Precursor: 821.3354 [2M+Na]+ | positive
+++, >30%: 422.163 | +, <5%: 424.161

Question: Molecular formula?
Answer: C20H25N5O2S
Question: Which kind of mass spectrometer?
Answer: Bruker timsTOF Pro 2
Question: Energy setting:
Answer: 40 eV
Question: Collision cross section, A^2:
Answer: 279.5
